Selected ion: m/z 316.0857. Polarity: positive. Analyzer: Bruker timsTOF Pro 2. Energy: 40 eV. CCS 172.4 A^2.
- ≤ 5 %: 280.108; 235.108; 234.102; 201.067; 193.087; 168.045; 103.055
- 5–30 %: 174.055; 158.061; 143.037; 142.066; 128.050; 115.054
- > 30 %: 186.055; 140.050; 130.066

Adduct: [M+H]+
Formula: C16H14ClN3O2
Smiles: Cc1nn(Cc2cc(C(=O)O)c3ccccc3n2)c(C)c1Cl
